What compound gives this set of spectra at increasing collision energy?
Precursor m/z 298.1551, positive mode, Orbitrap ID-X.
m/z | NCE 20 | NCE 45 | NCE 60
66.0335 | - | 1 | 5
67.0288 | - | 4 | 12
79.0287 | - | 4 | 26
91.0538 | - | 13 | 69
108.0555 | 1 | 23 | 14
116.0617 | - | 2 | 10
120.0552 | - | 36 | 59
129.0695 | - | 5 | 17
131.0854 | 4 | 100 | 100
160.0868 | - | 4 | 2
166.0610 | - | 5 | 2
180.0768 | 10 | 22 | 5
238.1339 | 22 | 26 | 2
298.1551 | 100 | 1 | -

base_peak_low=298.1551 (C17H20N3O2+); base_peak_high=131.0854 (C10H11+)
1. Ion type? [M+H]+
2. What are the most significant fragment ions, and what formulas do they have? 238.1339 C15H16N3+; 180.0768 C8H10N3O2+; 131.0854 C10H11+; 129.0695 C10H9+; 120.0552 C6H6N3+; 116.0617 C9H8+; 108.0555 C5H6N3+; 91.0538 C7H7+
3. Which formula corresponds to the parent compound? C17H19N3O2
4. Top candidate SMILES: COC(=O)c1cc(C)nc(N2CCC(c3ccccc3)C2)n1
